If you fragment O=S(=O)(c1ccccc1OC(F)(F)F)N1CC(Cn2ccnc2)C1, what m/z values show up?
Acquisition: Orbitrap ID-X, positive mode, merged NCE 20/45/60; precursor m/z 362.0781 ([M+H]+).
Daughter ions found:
362.078, 100 [C14H15F3N3O3S+]
123.035, 26
109.076, 25 [C6H9N2+]
224.983, 21 [C7H4F3O3S+]
111.024, 11
113.039, 9
158.017, 8
69.044, 8 [C3H5N2+]
68.049, 6 [C4H6N+]
158.991, 5
107.060, 4 [C6H7N2+]
81.044, 2 [C4H5N2+]
